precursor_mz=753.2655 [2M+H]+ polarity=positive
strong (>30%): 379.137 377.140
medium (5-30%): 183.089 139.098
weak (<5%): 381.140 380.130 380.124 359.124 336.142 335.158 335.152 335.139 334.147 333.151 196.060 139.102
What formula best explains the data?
C18H21ClN4O3
Formula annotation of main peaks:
139.098 C6H11N4+
Annotation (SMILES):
c1cc(CC(C)CC(=O)N2Cc3nnc(C)n3CC2C(=O)O)ccc1Cl
Which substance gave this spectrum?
7-[4-(4-chlorophenyl)-3-methylbutanoyl]-3-methyl-5H,6H,7H,8H-[1,2,4]triazolo[4,3-a]pyrazine-6-carboxylic acid
MS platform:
Bruker timsTOF Pro 2
CE:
40 eV
Collision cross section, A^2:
264.1
